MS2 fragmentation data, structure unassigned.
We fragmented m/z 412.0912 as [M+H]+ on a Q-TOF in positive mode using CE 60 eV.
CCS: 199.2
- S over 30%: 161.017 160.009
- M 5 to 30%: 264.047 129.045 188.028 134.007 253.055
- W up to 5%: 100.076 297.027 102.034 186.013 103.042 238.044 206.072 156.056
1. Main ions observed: 297.027 C14H9N4S2+; 253.055 C13H9N4S+; 100.076 C5H10NO+
2. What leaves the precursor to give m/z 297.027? C5H9NO2
3. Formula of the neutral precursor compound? C19H17N5O2S2
4. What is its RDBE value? 14
5. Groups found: amide, thioether, benzene ring, morpholine, thiophene, pyrimidine
6. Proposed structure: c1(-c2cccs2)nc2c3ccccc3nc(SCC(=O)N3CCOCC3)n2n1
